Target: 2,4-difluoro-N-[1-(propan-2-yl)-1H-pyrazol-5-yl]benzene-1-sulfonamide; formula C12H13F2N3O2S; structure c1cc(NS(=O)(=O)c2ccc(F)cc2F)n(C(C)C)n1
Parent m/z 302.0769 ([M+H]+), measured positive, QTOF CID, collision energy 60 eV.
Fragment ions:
(167.042, 0.323) / (160.988, 0.232) <C6H3F2OS+> / (147.035, 0.065) / (140.032, 0.058) / (139.023, 0.230) / (132.993, 0.139) <C5H3F2S+> / (129.014, 0.079) / (120.025, 0.049) / (113.020, 0.169) <C6H3F2+> / (101.021, 0.123) / (83.048, 1.000) / (82.040, 0.325) <C3H4N3+>
